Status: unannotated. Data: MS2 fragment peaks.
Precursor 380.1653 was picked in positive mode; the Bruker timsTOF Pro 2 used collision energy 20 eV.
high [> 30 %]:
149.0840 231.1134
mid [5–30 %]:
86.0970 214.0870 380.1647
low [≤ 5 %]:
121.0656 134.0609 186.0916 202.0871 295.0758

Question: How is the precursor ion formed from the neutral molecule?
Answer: [M+H]+
Question: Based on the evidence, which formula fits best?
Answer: C18H25N3O4S
Question: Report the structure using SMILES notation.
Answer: COc1ccc(C(CNS(=O)(=O)Cc2ccon2)N2CCCCC2)cc1
